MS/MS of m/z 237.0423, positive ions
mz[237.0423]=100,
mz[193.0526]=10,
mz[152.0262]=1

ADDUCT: [M+H]+
CANDIDATE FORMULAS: C10H9N2O3P (-0.2 ppm), C11H9ClN2O2 (-1.0 ppm), C8H12O6S (-1.8 ppm), C6H10Cl2N6 (+2.6 ppm), C6H6F2N4O4 (-2.9 ppm); 11 CHNOPSFCl formulas within 5 ppm
FORMULA: C11H9ClN2O2
FRAGMENTS: 193.0526 C10H10ClN2+
GROUPS: carboxylic acid; benzene ring; pyrazole; aryl chloride
SMILES: Cc1c(C(=O)O)cnn1-c1cccc(Cl)c1
INSTRUMENT: Orbitrap ID-X
COLLISION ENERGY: NCE 20%
